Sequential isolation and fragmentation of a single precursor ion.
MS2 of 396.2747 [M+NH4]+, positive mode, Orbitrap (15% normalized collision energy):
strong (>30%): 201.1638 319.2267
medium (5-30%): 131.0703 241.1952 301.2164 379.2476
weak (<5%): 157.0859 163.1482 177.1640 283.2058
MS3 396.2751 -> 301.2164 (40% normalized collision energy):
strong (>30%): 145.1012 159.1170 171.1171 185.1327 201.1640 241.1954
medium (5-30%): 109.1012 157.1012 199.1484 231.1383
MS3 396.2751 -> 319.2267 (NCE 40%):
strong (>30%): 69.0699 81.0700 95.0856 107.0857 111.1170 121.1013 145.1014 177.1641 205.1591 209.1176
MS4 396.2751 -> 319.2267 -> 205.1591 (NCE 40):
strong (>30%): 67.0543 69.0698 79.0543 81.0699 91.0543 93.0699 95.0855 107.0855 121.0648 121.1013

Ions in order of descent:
C22H38NO5+ -(C2H9NO3)-> C20H29O2+
C22H38NO5+ -(C2H7NO2)-> C20H31O3+ -(C6H10O2)-> C14H21O+
{"formula": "C22H34O5", "class": "Diterpenoids", "smiles": "C1(C)(C)CCCC2(C)C1CC=C(COC(C)=O)C21CCC(C)(CC(=O)O)O1", "name": "17-Acetoxygrindelic acid"}
